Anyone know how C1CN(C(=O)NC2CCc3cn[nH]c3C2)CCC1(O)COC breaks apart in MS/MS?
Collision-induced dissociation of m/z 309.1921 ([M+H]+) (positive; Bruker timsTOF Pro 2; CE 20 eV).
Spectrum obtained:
strong (>30%): 128.108 [C7H14NO+] 146.119 [C7H16NO2+]
medium (5-30%): 96.082 [C6H10N+] 121.077 [C7H9N2+] 291.183 [C15H23N4O2+] 309.193 [C15H25N4O3+]
weak (<5%): 172.098 [C8H14NO3+]
Ion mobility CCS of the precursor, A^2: 176.3
